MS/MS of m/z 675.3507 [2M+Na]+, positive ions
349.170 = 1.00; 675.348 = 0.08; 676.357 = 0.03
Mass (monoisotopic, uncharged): 326.1806. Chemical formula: C17H24F2N2O2. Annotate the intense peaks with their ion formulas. 349.170 C17H24F2N2NaO2+. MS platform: Bruker timsTOF Pro 2. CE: 20 eV. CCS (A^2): 255.3.
